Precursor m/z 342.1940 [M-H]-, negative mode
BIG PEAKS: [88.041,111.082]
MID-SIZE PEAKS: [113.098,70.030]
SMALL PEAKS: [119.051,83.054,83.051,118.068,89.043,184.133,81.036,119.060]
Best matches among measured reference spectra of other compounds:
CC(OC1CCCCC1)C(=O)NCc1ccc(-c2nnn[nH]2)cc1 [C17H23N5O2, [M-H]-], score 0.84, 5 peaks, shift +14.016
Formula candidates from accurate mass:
C18H25N5O2 (+1.3 ppm), C17H30ClN3O2 (-4.0 ppm), C14H31ClFN3O3 (-7.3 ppm), C16H24F3N5 (+8.4 ppm), C15H29N5O2S (-8.5 ppm); 29 CHNOPSFCl formulas within 10 ppm
Predicted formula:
C18H25N5O2
SMILES:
CC(OC1CCCCCC1)C(=O)NCc1ccc(-c2nnn[nH]2)cc1
Proper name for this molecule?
2-(cycloheptyloxy)-N-{[4-(1H-1,2,3,4-tetrazol-5-yl)phenyl]methyl}propanamide
MS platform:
Bruker timsTOF Pro 2
Energy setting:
60 eV
CCS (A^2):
189.3
